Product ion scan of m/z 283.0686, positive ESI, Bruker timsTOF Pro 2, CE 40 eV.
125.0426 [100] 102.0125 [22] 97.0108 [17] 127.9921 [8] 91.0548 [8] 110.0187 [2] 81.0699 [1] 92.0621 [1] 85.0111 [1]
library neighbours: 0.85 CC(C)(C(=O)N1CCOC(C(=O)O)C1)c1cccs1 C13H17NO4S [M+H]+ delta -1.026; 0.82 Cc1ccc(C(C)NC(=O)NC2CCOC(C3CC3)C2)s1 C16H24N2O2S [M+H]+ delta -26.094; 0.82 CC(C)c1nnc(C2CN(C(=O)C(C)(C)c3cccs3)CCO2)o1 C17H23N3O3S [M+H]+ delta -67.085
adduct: [M+H]+
neutral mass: 282.0609
candidate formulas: C11H14N4OS2 (+1.5 ppm), C8H15FN4O2S2 (-2.6 ppm), C7H14ClF3N2O4 (+6.8 ppm), C12H15N2O2PS (+7.6 ppm), C13H12F2N2OS (-8.9 ppm); 47 CHNOPSFCl formulas within 10 ppm
formula: C11H14N4OS2
fragments: 125.0426 C7H9S+; 102.0125 C2H4N3S+; 97.0108 C5H5S+
rdbe: 7
smiles: Cc1ccc(C(C)N(C)C(=O)Nc2nncs2)s1
name: 1-methyl-1-[1-(5-methylthiophen-2-yl)ethyl]-3-(1,3,4-thiadiazol-2-yl)urea
